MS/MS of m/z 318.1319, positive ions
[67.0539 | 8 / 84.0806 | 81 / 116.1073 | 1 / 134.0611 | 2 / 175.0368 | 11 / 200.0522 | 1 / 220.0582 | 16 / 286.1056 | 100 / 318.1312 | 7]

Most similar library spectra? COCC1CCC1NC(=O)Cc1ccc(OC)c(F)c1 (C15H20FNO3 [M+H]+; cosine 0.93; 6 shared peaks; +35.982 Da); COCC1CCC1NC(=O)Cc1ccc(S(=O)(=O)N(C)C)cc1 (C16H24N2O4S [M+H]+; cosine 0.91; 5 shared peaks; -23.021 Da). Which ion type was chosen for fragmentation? [M+H]+. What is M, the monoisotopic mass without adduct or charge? 317.1239. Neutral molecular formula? C15H18F3NO3. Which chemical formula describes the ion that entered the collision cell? C15H19F3NO3+. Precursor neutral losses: CH4O (methanol) to 286.1056. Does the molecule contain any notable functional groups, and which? amide, methoxy, benzene ring, trifluoromethyl. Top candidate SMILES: COCC1CCC1NC(=O)Cc1cccc(OC(F)(F)F)c1. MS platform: Bruker timsTOF Pro 2. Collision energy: 20 eV. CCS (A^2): 167.1.
